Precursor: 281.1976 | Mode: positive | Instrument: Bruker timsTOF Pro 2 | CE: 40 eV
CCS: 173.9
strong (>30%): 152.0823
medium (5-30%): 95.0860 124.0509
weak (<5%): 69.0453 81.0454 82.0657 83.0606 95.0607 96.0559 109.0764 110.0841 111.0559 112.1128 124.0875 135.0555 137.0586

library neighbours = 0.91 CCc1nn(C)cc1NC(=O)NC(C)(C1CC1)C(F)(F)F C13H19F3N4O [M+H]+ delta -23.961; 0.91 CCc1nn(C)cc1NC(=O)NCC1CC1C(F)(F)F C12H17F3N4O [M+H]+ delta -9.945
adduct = [M+H]+
neutral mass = 280.1899
formula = C14H24N4O2
smiles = CCc1nn(C)cc1NC(=O)NCC1(O)CCCCC1
